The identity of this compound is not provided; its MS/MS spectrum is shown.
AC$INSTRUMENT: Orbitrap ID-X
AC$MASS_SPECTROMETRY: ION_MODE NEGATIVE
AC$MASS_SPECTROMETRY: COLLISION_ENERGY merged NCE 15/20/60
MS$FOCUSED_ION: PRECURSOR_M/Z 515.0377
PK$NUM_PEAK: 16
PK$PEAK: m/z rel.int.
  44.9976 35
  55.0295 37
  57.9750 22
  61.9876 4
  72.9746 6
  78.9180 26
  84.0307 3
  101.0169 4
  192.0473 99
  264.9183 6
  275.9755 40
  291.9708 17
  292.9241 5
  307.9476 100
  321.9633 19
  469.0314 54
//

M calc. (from [M+HCOO]-): 515.0377 - 44.9982 = 470.0395 Da
Allowing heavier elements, C21H19BrN4O2S fits at -3.6 ppm (RDBE 14).
Here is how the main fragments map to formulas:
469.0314 C21H18BrN4O2S-, loss of formic acid from the adduct (CH2O2)
78.9180 Br-, loss of C22H20N4O4S; bromide
72.9746 C2HOS-, loss of C20H19BrN4O3
57.9750 CNS-, loss of C21H20BrN3O4
Fragment-to-structure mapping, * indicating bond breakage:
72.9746 *SCC(*)=O
Structure: CC(NC(=O)CSc1nnc(-c2cc3cc(Br)ccc3o2)n1C)c1ccccc1 (C21H19BrN4O2S).
